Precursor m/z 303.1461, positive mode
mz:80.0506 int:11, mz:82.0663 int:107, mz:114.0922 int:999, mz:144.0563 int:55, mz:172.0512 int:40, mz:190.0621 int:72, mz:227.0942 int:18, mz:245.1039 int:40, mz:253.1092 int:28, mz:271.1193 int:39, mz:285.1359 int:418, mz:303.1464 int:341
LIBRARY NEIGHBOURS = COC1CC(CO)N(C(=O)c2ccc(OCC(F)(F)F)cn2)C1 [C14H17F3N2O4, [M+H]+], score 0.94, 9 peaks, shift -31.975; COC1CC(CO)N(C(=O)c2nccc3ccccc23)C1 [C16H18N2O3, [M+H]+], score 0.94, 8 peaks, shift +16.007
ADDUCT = [M+H]+
FORMULA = C15H18N4O3
FRAGMENTS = 285.1359 C15H17N4O2+; 114.0922 C6H12NO+; 82.0663 C5H8N+
SMILES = c1ccn(-c2ccnc(C(=O)N3CC(OC)CC3CO)c2)n1
INSTRUMENT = Bruker timsTOF Pro 2
COLLISION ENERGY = 20 eV
CCS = 169.8
